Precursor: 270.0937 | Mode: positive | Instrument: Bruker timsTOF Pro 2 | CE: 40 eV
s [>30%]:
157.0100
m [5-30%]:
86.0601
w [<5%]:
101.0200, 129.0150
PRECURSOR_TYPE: [M+H-CH3OH]+. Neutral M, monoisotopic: 301.1126. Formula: C14H17F2NO4. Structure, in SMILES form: COCCC1COCCN1C(=O)c1ccc(O)c(F)c1F. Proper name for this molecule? 2,3-difluoro-4-[3-(2-methoxyethyl)morpholine-4-carbonyl]phenol.
